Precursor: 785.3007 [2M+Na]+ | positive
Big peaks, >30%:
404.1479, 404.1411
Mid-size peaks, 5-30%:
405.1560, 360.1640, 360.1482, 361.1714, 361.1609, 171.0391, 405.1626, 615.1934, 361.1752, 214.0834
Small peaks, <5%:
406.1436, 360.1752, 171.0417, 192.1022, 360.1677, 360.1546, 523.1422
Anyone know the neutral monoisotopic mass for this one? 381.1576
Suggest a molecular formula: C22H23NO5
Which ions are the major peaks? 404.1479 C22H23NNaO5+; 214.0834 C11H13NNaO2+; 192.1022 C11H14NO2+; 171.0417 C9H8NaO2+
Substructures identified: carboxylic acid, amide, methoxy, benzene ring
Proposed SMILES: c1cccc2c1CC2C(=O)N1CCc2cc(OC)c(OC)cc2C1CC(=O)O
Instrument: Bruker timsTOF Pro 2
Collision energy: 40 eV
